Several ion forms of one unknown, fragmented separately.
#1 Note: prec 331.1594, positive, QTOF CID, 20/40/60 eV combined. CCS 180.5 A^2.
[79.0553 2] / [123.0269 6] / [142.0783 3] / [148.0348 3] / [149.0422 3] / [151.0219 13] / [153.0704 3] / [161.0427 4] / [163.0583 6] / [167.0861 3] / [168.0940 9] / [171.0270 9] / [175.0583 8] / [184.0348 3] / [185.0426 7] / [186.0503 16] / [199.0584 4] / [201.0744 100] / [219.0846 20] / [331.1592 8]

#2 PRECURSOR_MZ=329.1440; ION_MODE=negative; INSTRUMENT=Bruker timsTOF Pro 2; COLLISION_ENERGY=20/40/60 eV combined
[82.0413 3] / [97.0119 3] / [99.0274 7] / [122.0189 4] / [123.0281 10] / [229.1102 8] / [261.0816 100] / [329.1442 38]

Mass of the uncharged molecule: 330.1521 from 331.1594 as [M+H]+, 330.1513 from 329.1440 as [M-H]-.
Predicted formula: C17H22N4OS. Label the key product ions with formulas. from the [M-H]- precursor, 261.0816 C12H13N4OS-, 229.1102 C12H13N4O-, 123.0281 C7H7S-, 122.0189 C7H6S-, 99.0274 C5H7S-. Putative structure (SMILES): Cc1ccc(SC2CCCC2)c(C(=O)NCc2ncnn2C)c1.
